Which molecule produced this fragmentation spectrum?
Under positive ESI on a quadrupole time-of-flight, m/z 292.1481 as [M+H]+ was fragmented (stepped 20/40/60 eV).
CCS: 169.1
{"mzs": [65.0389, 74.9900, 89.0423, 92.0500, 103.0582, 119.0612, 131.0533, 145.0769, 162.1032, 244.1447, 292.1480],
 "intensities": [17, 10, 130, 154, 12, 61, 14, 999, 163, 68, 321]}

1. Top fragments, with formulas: 244.1447 C14H18N3O+, 162.1032 C9H12N3+, 145.0769 C9H9N2+, 119.0612 C7H7N2+, 89.0423 C4H9S+
2. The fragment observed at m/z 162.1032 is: C9H12N3+
3. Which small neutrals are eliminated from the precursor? CH4S (methanethiol) to 244.1447
4. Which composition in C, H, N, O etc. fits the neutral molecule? C15H21N3OS
5. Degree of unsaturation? 7
6. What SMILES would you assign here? CCC(CC(=O)NC(C)c1nc2ccccc2[nH]1)SC
7. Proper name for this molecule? N-[(1S)-1-(1H-1,3-benzodiazol-2-yl)ethyl]-3-(methylsulfanyl)pentanamide
